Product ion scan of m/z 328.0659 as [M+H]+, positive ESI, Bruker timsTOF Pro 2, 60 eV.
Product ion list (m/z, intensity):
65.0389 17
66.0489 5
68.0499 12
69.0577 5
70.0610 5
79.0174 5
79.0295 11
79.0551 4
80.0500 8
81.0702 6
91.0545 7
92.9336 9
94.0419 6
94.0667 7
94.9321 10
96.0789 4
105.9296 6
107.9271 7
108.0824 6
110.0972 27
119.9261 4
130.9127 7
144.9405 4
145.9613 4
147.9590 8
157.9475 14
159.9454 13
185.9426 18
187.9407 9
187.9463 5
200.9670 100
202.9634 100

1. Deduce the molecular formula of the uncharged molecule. C13H18BrN3O2
2. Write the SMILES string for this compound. CCc1n[nH]c(C(=O)N2CCC(O)(C3CC3)C2)c1Br
